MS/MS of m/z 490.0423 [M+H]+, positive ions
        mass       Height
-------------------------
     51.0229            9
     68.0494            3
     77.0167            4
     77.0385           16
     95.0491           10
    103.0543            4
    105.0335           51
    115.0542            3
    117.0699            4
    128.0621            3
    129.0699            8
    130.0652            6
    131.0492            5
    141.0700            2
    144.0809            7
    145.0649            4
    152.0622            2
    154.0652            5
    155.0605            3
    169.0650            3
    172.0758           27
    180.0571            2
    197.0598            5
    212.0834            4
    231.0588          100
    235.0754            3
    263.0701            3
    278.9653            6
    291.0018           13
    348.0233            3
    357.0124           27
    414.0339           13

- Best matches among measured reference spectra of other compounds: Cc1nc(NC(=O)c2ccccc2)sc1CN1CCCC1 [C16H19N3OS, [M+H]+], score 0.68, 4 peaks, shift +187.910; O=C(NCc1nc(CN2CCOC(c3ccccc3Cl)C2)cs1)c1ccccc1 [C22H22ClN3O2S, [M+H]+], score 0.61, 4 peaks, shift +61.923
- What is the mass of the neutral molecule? 489.0358
- Candidate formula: C21H20BrN3O4S
- Major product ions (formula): 357.0124 C18H14BrO3+, 231.0588 C12H11N2OS+, 172.0758 C11H10NO+
- Double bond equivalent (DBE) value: 13
- What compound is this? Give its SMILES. COc1cc(C2NC(=S)NC(c3ccccc3)=C2C(C)=O)cc(Br)c1OCC(N)=O
- Instrument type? Orbitrap ID-X, MSn scans merged into one pseudo-MS2
- Energy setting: stepped or merged NCE 20/30/40/60
